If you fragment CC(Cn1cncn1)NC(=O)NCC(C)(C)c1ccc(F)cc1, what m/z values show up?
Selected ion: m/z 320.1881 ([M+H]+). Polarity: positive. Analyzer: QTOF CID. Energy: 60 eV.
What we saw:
83.030 66
101.072 184
103.055 47
109.046 999
123.061 52
CCS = 169.3
